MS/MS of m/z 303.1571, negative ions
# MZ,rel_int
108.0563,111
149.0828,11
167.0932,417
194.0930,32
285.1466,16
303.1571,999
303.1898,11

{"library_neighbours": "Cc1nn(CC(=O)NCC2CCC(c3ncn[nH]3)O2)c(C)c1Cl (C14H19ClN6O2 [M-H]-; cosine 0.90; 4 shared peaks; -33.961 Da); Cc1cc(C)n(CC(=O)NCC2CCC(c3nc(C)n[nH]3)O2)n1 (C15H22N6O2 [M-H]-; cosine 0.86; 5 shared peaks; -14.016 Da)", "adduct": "[M-H]-", "formula": "C14H20N6O2", "fragments": "194.0930 C9H12N3O2-; 167.0932 C7H11N4O-; 108.0563 C5H6N3-", "smiles": "Cc1cc(C)n(CC(=O)NCC2CCC(c3ncn[nH]3)O2)n1", "instrument": "Orbitrap ID-X", "collision_energy": "NCE 20%"}
